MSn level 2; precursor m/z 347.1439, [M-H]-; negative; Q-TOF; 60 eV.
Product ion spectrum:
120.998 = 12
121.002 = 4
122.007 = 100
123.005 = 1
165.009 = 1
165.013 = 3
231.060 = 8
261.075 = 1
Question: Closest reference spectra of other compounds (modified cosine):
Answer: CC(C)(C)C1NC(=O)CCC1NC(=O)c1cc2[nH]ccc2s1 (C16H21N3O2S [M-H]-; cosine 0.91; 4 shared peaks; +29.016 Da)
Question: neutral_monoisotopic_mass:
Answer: 348.1508
Question: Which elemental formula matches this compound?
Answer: C18H24N2O3S
Question: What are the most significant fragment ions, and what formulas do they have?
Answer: 231.060 C12H11N2OS-, 165.013 C7H5N2OS-, 122.007 C6H4NS-
Question: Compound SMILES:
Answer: C1COCCC1C(NC(=O)c1cc2sccc2[nH]1)C1(CO)CCC1
